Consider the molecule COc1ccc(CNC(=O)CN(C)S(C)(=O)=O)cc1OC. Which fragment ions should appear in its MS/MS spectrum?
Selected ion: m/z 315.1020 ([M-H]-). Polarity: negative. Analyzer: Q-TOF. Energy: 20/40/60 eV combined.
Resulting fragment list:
faint (<5%): 221.089; 178.049; 150.062
moderate (5-30%): 150.058 [C8H8NO2-]; 136.061; 136.038; 122.037 [C7H6O2-]; 121.030 [C7H5O2-]; 63.961 [O2S-]
intense (>30%): 237.125 [C12H17N2O3-]; 78.985 [CH3O2S-]
CCS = 175.7
